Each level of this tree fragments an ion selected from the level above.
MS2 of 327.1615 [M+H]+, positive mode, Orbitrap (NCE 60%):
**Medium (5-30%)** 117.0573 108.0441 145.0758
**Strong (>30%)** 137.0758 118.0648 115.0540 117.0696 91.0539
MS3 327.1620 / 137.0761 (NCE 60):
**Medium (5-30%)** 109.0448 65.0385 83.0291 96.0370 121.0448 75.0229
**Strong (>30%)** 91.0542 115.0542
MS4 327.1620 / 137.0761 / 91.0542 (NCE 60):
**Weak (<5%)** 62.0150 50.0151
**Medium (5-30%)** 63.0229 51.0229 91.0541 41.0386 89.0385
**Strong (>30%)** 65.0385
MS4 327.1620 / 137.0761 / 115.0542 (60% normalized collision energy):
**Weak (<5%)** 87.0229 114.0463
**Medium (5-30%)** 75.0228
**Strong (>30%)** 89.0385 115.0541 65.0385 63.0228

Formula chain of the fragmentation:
C18H20FN4O+, minus C9H10N4O gives C9H10F+, minus C2H3F gives C7H7+
C18H20FN4O+, minus C9H10N4O gives C9H10F+, minus FH3 gives C9H7+
1. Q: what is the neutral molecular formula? C18H19FN4O
2. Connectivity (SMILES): Cc1cc(F)ccc1C(C)n1cc(CC(O)c2ccccn2)nn1
